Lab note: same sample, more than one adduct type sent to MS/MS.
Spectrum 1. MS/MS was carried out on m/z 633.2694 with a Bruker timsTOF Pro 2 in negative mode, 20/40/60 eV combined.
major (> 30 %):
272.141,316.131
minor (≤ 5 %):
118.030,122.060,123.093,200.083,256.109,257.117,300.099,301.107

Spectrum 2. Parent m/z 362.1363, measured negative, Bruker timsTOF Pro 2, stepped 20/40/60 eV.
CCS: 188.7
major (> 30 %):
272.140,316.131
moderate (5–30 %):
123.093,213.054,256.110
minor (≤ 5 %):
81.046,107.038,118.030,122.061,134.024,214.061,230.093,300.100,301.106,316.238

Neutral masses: 317.1383 from 633.2694 as [2M-H]-, 317.1381 from 362.1363 as [M+HCOO]-.
FORMULA: C16H19N3O4
FRAGMENTS: from the [2M-H]- precursor, 316.131 C16H18N3O4-; 272.141 C15H18N3O2-; 123.093 C7H11N2-
SMILES: COc1cc(NC(=O)c2cn(C(C)C)nc2C)ccc1C(=O)O
